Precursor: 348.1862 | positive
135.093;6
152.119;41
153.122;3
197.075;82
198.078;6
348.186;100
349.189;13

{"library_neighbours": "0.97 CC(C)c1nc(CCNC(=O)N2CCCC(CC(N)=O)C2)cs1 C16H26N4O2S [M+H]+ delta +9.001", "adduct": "[M+H]+", "neutral_mass": "347.1780", "candidate_formulas": "C14H23F6N3 (-2.0 ppm), C17H31ClNO2P (+2.4 ppm), C17H25N5OS (+2.7 ppm); 34 CHNOPSFCl formulas within 10 ppm", "formula": "C17H25N5OS", "fragments": "197.075 C9H13N2OS+, 152.119 C8H14N3+, 135.093 C8H11N2+", "rdbe": "8", "groups": "urea, pyrrolidine, pyrazole, thiazole", "smiles": "Cc1nc(CC(C)C)c(NC(=O)N2CCCC2c2cnn(C)c2)s1", "instrument": "Bruker timsTOF Pro 2", "collision_energy": "20 eV"}
